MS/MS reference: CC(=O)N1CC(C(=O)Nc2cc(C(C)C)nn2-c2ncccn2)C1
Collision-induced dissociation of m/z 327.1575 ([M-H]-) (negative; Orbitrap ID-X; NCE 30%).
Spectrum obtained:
189.1138	100	C10H13N4-
327.1570	40	C16H19N6O2-
148.0748	39
95.0245	35	C4H3N2O-
231.1244	34	C12H15N4O-
190.0978	21	C10H12N3O-
71.0133	15
285.1463	13	C14H17N6O-
256.1198	13	C13H14N5O-
202.1091	11	C10H12N5-
112.0398	11	C5H6NO2-
160.0874	4	C9H10N3-
